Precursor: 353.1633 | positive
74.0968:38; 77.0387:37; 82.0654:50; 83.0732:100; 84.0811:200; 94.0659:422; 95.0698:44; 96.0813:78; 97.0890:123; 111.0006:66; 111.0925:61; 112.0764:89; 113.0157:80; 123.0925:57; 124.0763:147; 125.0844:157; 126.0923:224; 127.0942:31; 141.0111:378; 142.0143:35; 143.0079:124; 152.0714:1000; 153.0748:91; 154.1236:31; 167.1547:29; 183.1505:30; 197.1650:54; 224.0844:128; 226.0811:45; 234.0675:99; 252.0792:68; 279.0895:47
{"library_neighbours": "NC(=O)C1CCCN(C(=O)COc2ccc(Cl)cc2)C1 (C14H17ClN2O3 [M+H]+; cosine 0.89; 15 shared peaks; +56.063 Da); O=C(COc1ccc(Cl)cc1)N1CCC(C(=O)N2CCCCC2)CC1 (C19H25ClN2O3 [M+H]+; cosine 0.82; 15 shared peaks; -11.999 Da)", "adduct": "[M+H]+", "candidate_formulas": "C18H25ClN2O3 (+1.9 ppm), C13H25ClF4N2O2 (+5.6 ppm), C15H25FO8 (+7.6 ppm), C21H21FN2O2 (-7.6 ppm), C16H24ClF3N2O (+8.8 ppm); 60 CHNOPSFCl formulas within 10 ppm", "formula": "C18H25ClN2O3", "fragments": "152.0714 C8H10NO2+, 141.0111 C7H6ClO+, 94.0659 C6H8N+", "diagnostic_ions": "84.0811 = tetrahydropyridinium (piperidine type)", "smiles": "CC(C)CNC(=O)C1CCCN(C(=O)COc2ccc(Cl)cc2)C1", "instrument": "Bruker timsTOF Pro 2", "collision_energy": "40 eV", "ccs": "187.0"}
